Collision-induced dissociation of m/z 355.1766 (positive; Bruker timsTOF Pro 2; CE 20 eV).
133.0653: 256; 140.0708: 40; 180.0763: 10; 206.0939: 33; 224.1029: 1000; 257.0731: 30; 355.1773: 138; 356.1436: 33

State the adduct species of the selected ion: [M+H]+. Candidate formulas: C19H22N4O3 (+0.4 ppm), C18H26O7 (+4.2 ppm), C17H19FN8 (-6.6 ppm); 53 CHNOPSFCl formulas within 10 ppm. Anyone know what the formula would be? C19H22N4O3. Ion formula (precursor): C19H23N4O3+. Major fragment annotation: 206.0939 C10H12N3O2+, 133.0653 C9H9O+. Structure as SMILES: Cc1noc(C2CC(=O)N(C3CN(C(=O)c4cccc(C)c4C)C3)C2)n1.
